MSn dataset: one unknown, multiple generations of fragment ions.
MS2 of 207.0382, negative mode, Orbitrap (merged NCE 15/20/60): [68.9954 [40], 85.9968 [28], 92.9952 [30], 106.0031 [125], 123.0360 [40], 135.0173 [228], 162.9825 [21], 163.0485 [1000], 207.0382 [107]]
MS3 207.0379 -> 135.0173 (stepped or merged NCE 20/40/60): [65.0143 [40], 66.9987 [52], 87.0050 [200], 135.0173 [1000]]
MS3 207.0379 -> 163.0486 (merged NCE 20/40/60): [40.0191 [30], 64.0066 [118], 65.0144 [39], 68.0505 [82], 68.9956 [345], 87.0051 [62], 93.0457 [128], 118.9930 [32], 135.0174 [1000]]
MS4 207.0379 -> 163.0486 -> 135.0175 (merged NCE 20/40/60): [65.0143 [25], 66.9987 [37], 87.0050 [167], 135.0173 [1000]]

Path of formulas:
C7H6F3N2O2- -(C3H4O2)-> C4H2F3N2-
C7H6F3N2O2- -(CO2)-> C6H6F3N2- -(C2H4)-> C4H2F3N2-
{"adduct": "[M-H]-", "formula": "C7H7F3N2O2", "smiles": "CCn1ncc(C(=O)O)c1C(F)(F)F"}
